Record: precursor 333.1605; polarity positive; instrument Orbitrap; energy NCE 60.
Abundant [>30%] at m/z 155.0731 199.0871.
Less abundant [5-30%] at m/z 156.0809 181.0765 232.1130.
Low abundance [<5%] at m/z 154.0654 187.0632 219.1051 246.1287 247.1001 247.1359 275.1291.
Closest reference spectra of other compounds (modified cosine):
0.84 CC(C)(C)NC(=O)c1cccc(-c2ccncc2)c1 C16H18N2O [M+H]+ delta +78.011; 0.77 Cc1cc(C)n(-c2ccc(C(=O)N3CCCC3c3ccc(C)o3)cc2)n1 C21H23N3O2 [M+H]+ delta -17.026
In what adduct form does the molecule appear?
[M+H]+
Formula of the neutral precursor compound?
C21H20N2O2
Give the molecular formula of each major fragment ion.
199.0871 C12H11N2O+, 181.0765 C12H9N2+, 156.0809 C11H10N+, 155.0731 C11H9N+
Common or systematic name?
ROCK inhibitor-2
Structure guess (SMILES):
COc1cccc(C(C)NC(=O)c2ccc(-c3ccncc3)cc2)c1
